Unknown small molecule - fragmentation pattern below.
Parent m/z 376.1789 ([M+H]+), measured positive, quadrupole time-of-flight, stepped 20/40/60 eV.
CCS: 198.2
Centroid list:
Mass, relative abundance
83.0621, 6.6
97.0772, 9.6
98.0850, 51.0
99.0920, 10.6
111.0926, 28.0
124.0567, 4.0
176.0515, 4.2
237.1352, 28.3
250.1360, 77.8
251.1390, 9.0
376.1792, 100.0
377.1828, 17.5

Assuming [M+H]+, subtracting the adduct gives 376.1789 - 1.0073 = 375.1716 Da for the neutral.
Only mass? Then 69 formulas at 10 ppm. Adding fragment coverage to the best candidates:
C15H23F2N5O4 -0.5 ppm, 93%
C18H22FN5O3 +2.5 ppm, 93%
C16H24F3N5S +3.1 ppm, 93%
C18H25N5O2S -3.4 ppm, 93%
C14H26F4N3O2P +4.7 ppm, 93%
On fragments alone C18H22FN5O3 and C15H23F2N5O4 are a draw. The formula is C18H22FN5O3 (+2.5 ppm, RDBE 10).
Fragment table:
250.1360 C13H17FN3O+, loss of C5H6N2O2
111.0926 C6H11N2+, loss of C12H12FN3O3
98.0850 C5H10N2+, loss of C13H13FN3O3
97.0772 C5H9N2+, loss of C13H14FN3O3
83.0621 C4H7N2+, loss of C14H16FN3O3
Answer: 2-(4-{[(4-fluorophenyl)carbamoyl]methyl}piperazin-1-yl)-N-(3-methyl-1,2-oxazol-5-yl)acetamide; C18H22FN5O3; Cc1cc(NC(=O)CN2CCN(CC(=O)Nc3ccc(F)cc3)CC2)on1
